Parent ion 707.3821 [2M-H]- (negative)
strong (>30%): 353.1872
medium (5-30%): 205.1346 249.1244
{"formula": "C21H26N2O3", "precursor_ion": "C42H51N4O6-", "smiles": "O=C(O)CCC1CCCN(C(=O)c2cccn2CCc2ccccc2)C1", "instrument": "Bruker timsTOF Pro 2", "collision_energy": "20/40/60 eV combined", "ccs": "261.6"}
